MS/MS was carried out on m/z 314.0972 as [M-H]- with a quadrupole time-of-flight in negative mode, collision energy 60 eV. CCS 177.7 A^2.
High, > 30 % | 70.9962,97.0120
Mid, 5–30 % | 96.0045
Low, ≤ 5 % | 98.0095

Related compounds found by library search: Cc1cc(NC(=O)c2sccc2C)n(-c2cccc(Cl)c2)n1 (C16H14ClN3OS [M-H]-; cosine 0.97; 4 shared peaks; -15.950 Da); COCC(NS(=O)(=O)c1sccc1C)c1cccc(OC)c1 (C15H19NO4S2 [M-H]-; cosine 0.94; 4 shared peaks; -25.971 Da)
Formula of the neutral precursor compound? C16H17N3O2S
Main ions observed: 97.0120 C5H5S-; 96.0045 C5H4S-
Structure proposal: c1(C(=O)N2CCC(NC(=O)c3sccc3C)C2)ccccn1
